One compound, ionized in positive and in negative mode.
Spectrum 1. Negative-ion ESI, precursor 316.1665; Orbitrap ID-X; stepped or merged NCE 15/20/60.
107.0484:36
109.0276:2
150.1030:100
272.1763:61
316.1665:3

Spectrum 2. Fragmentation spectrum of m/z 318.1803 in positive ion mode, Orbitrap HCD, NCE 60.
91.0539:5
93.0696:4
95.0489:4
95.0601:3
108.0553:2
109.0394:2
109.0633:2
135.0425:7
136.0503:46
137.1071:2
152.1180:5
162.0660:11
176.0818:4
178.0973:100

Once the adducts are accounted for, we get 317.1738 from 316.1665 as [M-H]-; 317.1730 from 318.1803 as [M+H]+.
{"formula": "C17H23N3O3", "fragments": "from the [M-H]- precursor, 272.1763 C16H22N3O-; 150.1030 C8H12N3-; 107.0484 C5H5N3-", "smiles": "C(C)(C)Cc1ncc(NC(=O)C2(C(=O)O)CC3(CCC3)C2)cn1"}
